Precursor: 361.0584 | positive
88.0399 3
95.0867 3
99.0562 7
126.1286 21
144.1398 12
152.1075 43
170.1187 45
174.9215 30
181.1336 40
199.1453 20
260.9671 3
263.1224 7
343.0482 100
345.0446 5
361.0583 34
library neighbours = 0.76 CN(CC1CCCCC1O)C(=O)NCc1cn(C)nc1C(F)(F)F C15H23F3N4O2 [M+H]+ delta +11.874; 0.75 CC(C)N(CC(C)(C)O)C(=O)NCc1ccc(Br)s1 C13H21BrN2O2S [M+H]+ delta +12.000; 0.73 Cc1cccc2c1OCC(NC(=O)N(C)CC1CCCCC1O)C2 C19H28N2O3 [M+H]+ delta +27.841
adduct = [M+H]+
formula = C14H21BrN2O2S
fragments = 343.0482 C14H20BrN2OS+, 199.1453 C10H19N2O2+, 181.1336 C10H17N2O+, 174.9215 C5H4BrS+, 170.1187 C9H16NO2+, 152.1075 C9H14NO+, 144.1398 C8H18NO+, 126.1286 C8H16N+
groups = alcohol; urea; thiophene; aryl bromide
smiles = CN(CC1CCCCC1O)C(=O)NCc1ccc(Br)s1
instrument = Bruker timsTOF Pro 2
collision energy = 20 eV
ccs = 175.5
